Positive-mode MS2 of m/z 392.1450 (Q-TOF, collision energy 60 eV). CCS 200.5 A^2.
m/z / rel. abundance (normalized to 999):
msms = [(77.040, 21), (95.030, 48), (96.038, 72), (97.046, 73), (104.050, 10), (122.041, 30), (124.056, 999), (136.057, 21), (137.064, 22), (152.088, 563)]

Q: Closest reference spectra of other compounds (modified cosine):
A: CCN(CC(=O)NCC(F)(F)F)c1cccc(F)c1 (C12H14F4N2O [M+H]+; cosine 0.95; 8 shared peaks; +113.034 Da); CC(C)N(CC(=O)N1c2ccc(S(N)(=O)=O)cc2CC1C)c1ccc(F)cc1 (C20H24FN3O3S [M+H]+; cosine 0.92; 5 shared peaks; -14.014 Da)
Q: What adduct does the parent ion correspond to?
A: [M+H]+
Q: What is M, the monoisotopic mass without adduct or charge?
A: 391.1366
Q: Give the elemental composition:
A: C19H22FN3O3S
Q: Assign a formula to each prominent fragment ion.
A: 152.088 C9H11FN+; 124.056 C7H7FN+; 97.046 C6H6F+
Q: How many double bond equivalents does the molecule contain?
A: 10
Q: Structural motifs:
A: amide, aniline nitrogen, sulfonamide, benzene ring, aryl fluoride
Q: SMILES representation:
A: CCN(CC(=O)N1c2ccc(S(N)(=O)=O)cc2CC1C)c1ccc(F)cc1
